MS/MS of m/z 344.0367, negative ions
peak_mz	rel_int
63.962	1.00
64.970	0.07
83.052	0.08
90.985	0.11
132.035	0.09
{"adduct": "[M-H]-", "formula": "C14H16ClNO5S", "precursor_ion": "C14H15ClNO5S-", "fragments": "90.985 C2H3O2S-, 83.052 C5H7O-, 64.970 HO2S-, 63.962 O2S-", "smiles": "O=C(NCC1CCS(=O)(=O)C1)c1cc(Cl)c2c(c1)OCCO2", "instrument": "Bruker timsTOF Pro 2", "collision_energy": "60 eV", "ccs": "182.9"}
